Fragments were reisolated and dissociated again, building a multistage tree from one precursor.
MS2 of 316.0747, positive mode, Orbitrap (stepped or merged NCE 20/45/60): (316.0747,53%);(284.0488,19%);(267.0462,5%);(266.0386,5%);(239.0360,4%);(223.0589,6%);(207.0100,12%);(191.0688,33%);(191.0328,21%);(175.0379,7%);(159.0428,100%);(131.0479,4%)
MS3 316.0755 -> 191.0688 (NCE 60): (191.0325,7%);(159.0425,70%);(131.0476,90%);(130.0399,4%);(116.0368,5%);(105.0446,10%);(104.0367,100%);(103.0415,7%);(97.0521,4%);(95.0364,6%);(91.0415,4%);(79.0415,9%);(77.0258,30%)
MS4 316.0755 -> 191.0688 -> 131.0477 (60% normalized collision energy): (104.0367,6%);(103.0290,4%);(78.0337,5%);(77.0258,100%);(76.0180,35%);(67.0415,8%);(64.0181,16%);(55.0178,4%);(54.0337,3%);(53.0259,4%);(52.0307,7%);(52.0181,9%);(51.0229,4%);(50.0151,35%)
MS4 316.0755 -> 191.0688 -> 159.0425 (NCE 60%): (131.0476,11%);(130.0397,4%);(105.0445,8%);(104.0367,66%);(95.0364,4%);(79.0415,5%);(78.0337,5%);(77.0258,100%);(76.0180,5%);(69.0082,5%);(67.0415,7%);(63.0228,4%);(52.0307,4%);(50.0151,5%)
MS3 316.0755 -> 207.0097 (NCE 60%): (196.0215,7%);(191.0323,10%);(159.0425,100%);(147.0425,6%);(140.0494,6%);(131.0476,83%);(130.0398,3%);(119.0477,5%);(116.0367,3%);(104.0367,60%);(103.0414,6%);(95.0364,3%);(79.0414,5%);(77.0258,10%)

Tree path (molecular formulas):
C15H14N3O3S+ -(C6H5OS)-> C9H9N3O2+ -(C2H4O2)-> C7H5N3+
C15H14N3O3S+ -(C6H5OS)-> C9H9N3O2+ -(CH4O)-> C8H5N3O+
C15H14N3O3S+ -(C7H9O)-> C8H5N3O2S+
Q: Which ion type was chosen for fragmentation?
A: [M+H]+
Q: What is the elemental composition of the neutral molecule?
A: C15H13N3O3S
Q: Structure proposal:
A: c1ccc([S+]([O-])c2ccc3nc(NC(=O)OC)[nH]c3c2)cc1
